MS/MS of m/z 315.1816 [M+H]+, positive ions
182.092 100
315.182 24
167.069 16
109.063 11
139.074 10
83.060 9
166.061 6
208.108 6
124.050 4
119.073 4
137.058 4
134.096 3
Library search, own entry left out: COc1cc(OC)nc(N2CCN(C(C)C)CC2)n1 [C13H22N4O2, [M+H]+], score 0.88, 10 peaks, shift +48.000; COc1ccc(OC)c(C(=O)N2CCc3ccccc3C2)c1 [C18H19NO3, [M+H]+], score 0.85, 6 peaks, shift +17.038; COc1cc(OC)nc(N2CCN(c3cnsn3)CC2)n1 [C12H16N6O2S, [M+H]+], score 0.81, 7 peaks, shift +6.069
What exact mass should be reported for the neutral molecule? 314.1743
Formula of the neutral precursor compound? C17H22N4O2
What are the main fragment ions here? 208.108 C10H14N3O2+; 182.092 C8H12N3O2+; 167.069 C7H9N3O2+; 166.061 C7H8N3O2+; 139.074 C6H9N3O+; 124.050 C5H6N3O+; 109.063 C5H7N3+; 83.060 C4H7N2+
Proposed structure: COc1cc(OC)nc(N2CCN(c3cccc(C)c3)CC2)n1
Instrument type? Orbitrap ID-X, MSn scans merged into one pseudo-MS2
Collision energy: NCE 20/30/40/60 merged
